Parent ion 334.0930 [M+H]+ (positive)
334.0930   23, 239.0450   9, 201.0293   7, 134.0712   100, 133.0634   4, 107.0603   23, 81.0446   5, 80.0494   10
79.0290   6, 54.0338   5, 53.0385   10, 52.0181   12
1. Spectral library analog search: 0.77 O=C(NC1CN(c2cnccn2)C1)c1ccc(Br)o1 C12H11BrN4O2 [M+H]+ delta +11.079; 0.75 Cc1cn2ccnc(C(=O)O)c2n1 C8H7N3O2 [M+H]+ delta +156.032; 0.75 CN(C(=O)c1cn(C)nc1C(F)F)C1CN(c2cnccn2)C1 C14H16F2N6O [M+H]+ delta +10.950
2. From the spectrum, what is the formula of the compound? C15H13F2N5S
3. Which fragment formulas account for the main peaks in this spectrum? 239.0450 C11H9F2N2S+; 201.0293 C8H7F2N2S+; 134.0712 C7H8N3+; 107.0603 C6H7N2+; 79.0290 C4H3N2+; 54.0338 C3H4N+; 53.0385 C4H5+; 52.0181 C3H2N+
4. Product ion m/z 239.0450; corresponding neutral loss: C4H5N3
5. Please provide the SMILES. CN(c1nc2c(F)cc(F)cc2s1)C1CN(c2cnccn2)C1
6. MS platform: Orbitrap ID-X, MSn scans merged into one pseudo-MS2
7. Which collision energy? NCE 20/30/40/60 merged
